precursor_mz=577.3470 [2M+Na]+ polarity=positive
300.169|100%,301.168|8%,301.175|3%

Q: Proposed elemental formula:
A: C15H23N3O2
Q: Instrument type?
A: Bruker timsTOF Pro 2
Q: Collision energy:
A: 40 eV
Q: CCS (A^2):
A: 232.7
